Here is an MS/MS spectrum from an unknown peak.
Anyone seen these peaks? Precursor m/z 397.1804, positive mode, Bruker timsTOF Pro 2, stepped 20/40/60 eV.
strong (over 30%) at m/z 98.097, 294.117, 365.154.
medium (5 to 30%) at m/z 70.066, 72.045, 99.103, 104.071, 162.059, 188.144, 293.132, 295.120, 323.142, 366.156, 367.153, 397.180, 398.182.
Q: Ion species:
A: [M+H]+
Q: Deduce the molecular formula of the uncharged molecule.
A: C19H28N2O5S
Q: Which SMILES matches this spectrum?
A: COC(=O)CCNC(=O)CCc1ccc(S(=O)(=O)N2CCCCCC2)cc1
Q: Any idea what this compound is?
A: methyl 3-{3-[4-(azepane-1-sulfonyl)phenyl]propanamido}propanoate
